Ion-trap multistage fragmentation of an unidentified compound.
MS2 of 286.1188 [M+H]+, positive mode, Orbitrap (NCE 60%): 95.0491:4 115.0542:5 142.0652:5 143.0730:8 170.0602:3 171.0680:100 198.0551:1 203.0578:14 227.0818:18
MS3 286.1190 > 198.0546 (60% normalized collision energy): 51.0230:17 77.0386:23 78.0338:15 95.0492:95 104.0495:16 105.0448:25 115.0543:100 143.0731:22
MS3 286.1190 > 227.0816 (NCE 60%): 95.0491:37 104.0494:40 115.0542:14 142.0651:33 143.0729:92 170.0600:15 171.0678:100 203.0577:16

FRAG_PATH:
C15H16N3O3+ -(C3H8N2O)-> C12H8NO2+
C15H16N3O3+ -(C2H5NO)-> C13H11N2O2+
Question: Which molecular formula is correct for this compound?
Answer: C15H15N3O3
Question: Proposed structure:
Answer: CNC(=O)CNC(=O)c1ccnc(Oc2ccccc2)c1
